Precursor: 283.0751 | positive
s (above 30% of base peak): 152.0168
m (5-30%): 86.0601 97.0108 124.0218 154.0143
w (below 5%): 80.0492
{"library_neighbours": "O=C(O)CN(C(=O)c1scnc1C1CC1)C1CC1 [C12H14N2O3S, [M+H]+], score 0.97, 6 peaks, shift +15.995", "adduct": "[M+H]+", "candidate_formulas": "C12H14N2O4S (+1.4 ppm), C11H19ClO4S (-5.1 ppm), C10H17ClFN2O2P (-7.8 ppm), C11H17F2O2PS (+8.3 ppm); 45 CHNOPSFCl formulas within 10 ppm", "formula": "C12H14N2O4S", "fragments": "152.0168 C7H6NOS+; 124.0218 C6H6NS+; 86.0601 C4H8NO+", "smiles": "OC(=O)C1COCCN1C(=O)c1csc(C2CC2)n1", "name": "4-(2-cyclopropyl-1,3-thiazole-4-carbonyl)morpholine-3-carboxylic acid", "instrument": "Bruker timsTOF Pro 2", "collision_energy": "40 eV", "ccs": "161.6"}
